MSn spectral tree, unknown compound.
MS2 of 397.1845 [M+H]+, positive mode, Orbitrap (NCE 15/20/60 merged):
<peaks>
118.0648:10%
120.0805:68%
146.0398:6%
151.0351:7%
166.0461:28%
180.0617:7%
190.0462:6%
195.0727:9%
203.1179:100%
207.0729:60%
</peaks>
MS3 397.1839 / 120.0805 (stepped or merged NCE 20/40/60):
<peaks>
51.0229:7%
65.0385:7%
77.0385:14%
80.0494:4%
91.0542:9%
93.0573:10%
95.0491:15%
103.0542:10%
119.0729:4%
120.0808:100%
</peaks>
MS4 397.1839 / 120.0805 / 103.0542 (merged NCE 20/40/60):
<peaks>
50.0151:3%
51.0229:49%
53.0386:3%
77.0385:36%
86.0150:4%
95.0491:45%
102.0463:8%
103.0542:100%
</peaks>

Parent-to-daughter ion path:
C22H23F2N4O+, minus C14H13F2N3O gives C8H10N+, minus H3N gives C8H7+
formula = C22H22F2N4O
smiles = Cn1cc(CNc2cccc(CN3CCCC3=O)c2)c(-c2cc(F)ccc2F)n1
